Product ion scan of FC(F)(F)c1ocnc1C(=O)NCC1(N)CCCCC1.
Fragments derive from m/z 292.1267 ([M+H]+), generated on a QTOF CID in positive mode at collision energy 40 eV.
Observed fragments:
strong (>30%): 95.087 163.996
medium (5-30%): 161.016 181.023
weak (<5%): 93.071 114.000 121.004 193.023
CCS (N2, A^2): 163.2
